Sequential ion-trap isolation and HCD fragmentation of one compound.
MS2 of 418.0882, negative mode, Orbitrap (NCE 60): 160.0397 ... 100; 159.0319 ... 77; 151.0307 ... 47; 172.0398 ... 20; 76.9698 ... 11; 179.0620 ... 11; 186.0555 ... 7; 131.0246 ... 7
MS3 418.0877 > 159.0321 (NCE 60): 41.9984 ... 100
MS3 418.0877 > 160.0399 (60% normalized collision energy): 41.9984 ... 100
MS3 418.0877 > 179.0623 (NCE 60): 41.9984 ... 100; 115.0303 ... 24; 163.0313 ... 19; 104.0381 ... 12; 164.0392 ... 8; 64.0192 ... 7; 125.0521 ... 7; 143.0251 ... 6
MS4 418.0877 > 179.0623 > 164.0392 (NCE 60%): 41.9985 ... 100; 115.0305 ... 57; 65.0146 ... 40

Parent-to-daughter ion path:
C19H17FN3O5S- -(C10H9NO4S)-> C9H8FN2O- -(CH3)-> C8H5FN2O-
- Precursor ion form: [M-H]-
- Deduce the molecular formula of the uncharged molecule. C19H18FN3O5S
- Any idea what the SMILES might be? Cc1ccc2c(c1)C(=O)N(C(C)C(=O)Nc1ccc(F)c(NS(C)(=O)=O)c1)C2=O
